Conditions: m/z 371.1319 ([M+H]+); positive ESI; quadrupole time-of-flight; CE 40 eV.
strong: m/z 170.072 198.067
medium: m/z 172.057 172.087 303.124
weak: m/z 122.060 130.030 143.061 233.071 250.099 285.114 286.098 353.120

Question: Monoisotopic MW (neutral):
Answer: 370.1241
Question: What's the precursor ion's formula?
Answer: C19H17F2N4O2+
Question: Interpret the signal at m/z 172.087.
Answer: C10H10N3+
Question: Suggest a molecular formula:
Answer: C19H16F2N4O2
Question: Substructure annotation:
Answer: amide; aniline nitrogen; benzene ring; pyrimidine
Question: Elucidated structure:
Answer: Cc1cc(NC(=O)c2cccc(Nc3ncccn3)c2)ccc1OC(F)F
